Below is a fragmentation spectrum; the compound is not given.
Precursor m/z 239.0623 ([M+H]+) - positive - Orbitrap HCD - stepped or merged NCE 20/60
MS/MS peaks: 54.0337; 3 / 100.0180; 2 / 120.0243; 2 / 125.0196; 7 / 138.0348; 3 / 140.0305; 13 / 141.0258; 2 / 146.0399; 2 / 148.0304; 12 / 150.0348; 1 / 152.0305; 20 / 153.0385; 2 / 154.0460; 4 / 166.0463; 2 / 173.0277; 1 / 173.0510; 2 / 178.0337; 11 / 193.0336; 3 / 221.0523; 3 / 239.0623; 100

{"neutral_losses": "H2O (water) to 221.0523", "formula": "C11H8F2N2O2", "smiles": "c1ccc(F)c(-n2nc(C(=O)O)cc2C)c1F", "name": "1-(2,6-difluorophenyl)-5-methyl-1H-pyrazole-3-carboxylic acid"}
